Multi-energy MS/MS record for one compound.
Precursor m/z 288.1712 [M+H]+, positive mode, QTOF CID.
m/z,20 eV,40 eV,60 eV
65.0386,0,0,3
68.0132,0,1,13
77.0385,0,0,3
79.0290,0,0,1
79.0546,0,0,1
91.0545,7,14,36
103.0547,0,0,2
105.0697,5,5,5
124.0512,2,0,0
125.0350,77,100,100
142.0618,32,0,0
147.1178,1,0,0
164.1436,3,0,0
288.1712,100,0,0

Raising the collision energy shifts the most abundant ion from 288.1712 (C16H22N3O2+) to 125.0350 (C5H5N2O2+).
Candidate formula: C16H21N3O2. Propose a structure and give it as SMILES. Cn1nc(C(=O)NCC(C)(C)Cc2ccccc2)cc1O.
